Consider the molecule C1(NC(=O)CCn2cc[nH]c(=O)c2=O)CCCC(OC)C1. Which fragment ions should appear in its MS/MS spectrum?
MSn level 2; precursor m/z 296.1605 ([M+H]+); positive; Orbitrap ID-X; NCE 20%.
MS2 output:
55.018	7	C3H3O+
113.034	7	C4H5N2O2+
152.107	100	C9H14NO+
167.045	100	C7H7N2O3+
184.072	58	C7H10N3O3+
184.133	21	C10H18NO2+
264.135	31	C13H18N3O3+
296.161	12	C14H22N3O4+
